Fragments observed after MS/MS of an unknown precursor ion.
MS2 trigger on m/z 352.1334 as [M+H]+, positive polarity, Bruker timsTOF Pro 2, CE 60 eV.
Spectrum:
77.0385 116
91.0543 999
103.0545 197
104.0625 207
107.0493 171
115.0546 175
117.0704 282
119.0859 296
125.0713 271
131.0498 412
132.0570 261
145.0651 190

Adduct [M+H]+ -> M = 352.1334 - 1.0073 = 351.1261 Da
The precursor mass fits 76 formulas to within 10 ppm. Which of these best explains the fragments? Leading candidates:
C11H16F3N7O3 -1.6 ppm, 100%
C14H15F2N7O2 +1.7 ppm, 100%
C16H21N3O4S +2.4 ppm, 100%
C19H18ClN5 +3.0 ppm, 100%
Fragments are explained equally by C16H21N3O4S and C19H18ClN5; identified formula C16H21N3O4S (+2.4 ppm, RDBE 8).
Explained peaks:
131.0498 C9H7O+, loss of C7H15N3O3S
125.0713 C6H9N2O+, loss of C10H13NO3S
119.0859 C9H11+, loss of C7H11N3O4S
117.0704 C9H9+, loss of C7H13N3O4S
104.0625 C8H8+, loss of C8H14N3O4S
103.0545 C8H7+, loss of C8H15N3O4S
91.0543 C7H7+, loss of C9H15N3O4S; benzyl/tropylium
The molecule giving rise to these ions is O=S(=O)(Nc1nnc(CC(C)C)o1)c1cccc2c1OC(C)(C)C2 (C16H21N3O4S).
